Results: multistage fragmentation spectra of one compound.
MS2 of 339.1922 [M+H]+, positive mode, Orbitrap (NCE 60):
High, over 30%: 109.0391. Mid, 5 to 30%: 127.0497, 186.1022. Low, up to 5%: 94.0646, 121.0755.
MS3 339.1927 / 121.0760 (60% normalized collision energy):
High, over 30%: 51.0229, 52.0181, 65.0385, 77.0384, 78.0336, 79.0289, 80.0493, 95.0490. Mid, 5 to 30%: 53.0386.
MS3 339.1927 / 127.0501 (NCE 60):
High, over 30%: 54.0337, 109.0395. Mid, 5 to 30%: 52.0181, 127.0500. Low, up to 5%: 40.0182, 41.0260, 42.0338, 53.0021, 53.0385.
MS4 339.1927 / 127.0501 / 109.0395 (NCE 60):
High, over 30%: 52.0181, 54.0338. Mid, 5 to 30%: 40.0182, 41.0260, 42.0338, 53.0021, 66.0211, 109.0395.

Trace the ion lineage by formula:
C18H23N6O+, minus C11H14N4O gives C7H9N2+
FORMULA	C18H22N6O
SMILES	c1cc(C(=O)N2CC3CN(c4ccc(C5CC5)nn4)CC3C2)nn1C
